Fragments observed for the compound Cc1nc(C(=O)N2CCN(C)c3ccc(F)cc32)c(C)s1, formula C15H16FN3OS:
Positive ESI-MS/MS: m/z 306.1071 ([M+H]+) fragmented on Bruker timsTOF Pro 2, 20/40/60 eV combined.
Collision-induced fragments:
70.9951 , 9 | 98.9901 , 18 | 112.0219 , 2 <C5H6NS+> | 140.0171 , 100 <C6H6NOS+> | 142.0137 , 6 | 151.0672 , 3 <C8H8FN2+> | 165.0829 , 6 <C9H10FN2+> | 166.0905 , 6 <C9H11FN2+> | 306.1073 , 8 <C15H17FN3OS+>
Ion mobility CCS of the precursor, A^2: 165.1
